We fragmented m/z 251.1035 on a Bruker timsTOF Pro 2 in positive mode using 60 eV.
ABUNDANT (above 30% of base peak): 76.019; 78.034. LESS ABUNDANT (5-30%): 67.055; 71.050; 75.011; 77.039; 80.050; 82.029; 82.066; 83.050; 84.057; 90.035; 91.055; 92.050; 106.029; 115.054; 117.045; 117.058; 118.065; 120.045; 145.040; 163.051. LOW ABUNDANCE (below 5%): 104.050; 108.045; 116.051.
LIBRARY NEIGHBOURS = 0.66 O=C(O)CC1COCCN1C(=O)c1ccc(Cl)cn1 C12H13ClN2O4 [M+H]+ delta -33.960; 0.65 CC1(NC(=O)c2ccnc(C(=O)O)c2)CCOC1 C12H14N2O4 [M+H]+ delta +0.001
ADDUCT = [M+H]+
NEUTRAL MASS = 250.0954
FORMULA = C12H14N2O4
PRECURSOR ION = C12H15N2O4+
NAME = 4-{[(oxolan-2-yl)methyl]carbamoyl}pyridine-2-carboxylic acid
SMILES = O=C(NCC1CCCO1)c1ccnc(C(=O)O)c1
